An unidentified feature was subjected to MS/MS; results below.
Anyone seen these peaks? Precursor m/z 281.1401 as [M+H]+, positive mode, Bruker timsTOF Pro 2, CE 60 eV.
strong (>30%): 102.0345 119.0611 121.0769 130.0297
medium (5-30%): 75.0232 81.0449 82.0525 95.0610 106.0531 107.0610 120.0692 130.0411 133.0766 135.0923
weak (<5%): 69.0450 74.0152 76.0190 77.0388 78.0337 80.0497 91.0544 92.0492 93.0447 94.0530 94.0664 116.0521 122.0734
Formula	C16H16N4O
Smiles	N#Cc1ccc(C(=O)NCC2CCn3ccnc3C2)cc1
